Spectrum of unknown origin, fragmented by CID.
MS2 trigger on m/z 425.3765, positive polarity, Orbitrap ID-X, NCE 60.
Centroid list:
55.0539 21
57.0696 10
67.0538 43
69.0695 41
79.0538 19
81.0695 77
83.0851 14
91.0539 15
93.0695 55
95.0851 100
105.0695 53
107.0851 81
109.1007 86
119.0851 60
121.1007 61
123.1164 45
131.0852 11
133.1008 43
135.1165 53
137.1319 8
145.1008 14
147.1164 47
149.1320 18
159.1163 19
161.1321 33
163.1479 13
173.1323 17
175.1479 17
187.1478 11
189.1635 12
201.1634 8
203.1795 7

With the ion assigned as [M+H-2H2O]+, the free molecule has mass 425.3765 + 35.0139 = 460.3904.
How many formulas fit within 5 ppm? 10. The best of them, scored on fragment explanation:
C23H49FN6O2 +0.5 ppm, 93%
C24H53N4O2P -0.6 ppm, 93%
C30H52O3 -2.8 ppm, 100%
Best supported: C30H52O3, mass error -2.8 ppm, RDBE 5.
Annotated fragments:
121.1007 C9H13+, loss of C21H36O
109.1007 C8H13+, loss of C22H36O
107.0851 C8H11+, loss of C22H38O
95.0851 C7H11+, loss of C23H38O
81.0695 C6H9+, loss of C24H40O
Possible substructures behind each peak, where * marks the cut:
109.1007 *C(*)(C)CCC=C(C)C
107.0851 *C(*)(C)CCC=C(C)C
81.0695 *CCC=C(C)C
The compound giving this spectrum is Protopanaxadiol, C30H52O3, SMILES CC(C)=CCCC(C)(O)C1CCC2(C)C1C(O)CC1C3(C)CCC(O)C(C)(C)C3CCC12C.
Natural-product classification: Terpenoids / Triterpenoids / Dammarane and Protostane triterpenoids
